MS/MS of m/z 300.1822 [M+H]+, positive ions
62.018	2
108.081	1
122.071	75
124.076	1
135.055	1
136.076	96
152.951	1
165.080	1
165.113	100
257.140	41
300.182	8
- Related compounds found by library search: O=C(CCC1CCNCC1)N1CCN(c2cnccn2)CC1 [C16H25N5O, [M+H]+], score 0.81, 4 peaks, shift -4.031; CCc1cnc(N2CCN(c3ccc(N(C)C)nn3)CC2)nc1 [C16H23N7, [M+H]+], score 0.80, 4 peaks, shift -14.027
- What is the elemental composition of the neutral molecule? C16H21N5O
- Functional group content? tertiary amine, pyridine, pyrimidine
- Annotated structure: Cc1cc(C)c(CNc2ncnc3c2CN(C)CC3)c(=O)[nH]1
- Which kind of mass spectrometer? Orbitrap ID-X
- Which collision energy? NCE 30%
